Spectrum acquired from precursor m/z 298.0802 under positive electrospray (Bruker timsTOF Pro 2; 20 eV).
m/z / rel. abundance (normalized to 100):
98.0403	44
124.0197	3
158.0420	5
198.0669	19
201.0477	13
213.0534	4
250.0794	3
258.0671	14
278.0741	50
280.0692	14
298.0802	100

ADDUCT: [M+H]+
NEUTRAL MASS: 297.0725
FORMULA: C13H10F3N3O2
RDBE: 9
SMILES: n1c(NC(=O)c2ccncc2F)cccc1OCC(F)F
